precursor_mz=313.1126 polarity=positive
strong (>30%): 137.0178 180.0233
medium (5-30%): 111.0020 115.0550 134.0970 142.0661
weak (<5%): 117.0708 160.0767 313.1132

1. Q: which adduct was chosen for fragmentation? [M+H]+
2. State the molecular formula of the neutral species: C16H16N4OS
3. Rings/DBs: 11
4. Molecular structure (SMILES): O=C(NCc1cn2ccsc2n1)N1CCc2ccccc2C1
5. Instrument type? Bruker timsTOF Pro 2
6. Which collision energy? stepped 20/40/60 eV
7. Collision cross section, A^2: 176.4
